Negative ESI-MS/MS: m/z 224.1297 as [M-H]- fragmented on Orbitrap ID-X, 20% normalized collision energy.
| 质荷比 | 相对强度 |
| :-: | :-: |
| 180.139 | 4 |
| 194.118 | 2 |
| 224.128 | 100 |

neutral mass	225.1365
formula	C12H19NO3
precursor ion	C12H18NO3-
neutral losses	CO2 (carbon dioxide) to 180.139
groups	carboxylic acid, lactam
smiles	C1C(C(=O)O)CC(=O)N1C1CCCCCC1
